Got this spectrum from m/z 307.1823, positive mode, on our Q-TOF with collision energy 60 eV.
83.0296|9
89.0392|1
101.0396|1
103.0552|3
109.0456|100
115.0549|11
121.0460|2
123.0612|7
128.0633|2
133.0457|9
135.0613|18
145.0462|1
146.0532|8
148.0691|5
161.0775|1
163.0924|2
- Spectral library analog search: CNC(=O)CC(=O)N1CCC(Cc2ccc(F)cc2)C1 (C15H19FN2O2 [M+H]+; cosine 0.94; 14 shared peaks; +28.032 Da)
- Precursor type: [M+H]+
- Determine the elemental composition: C17H23FN2O2
- Give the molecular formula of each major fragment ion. 148.0691 C10H9F+; 146.0532 C10H7F+; 135.0613 C9H8F+; 133.0457 C9H6F+; 123.0612 C8H8F+; 109.0456 C7H6F+
- Substructure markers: 109.0456 = fluorobenzyl
- Putative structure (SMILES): O=C(NCC1CCCO1)N1CCC(Cc2ccc(F)cc2)C1
